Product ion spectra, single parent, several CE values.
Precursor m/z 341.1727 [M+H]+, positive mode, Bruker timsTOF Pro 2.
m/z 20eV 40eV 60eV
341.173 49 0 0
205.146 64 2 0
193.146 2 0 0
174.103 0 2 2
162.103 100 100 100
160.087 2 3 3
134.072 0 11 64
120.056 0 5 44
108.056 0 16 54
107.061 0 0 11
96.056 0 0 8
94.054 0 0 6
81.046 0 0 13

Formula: C17H20N6O2
Smiles: C1(N(C)Cc2nc(-c3ccoc3)no2)CCCN(c2cccnn2)C1
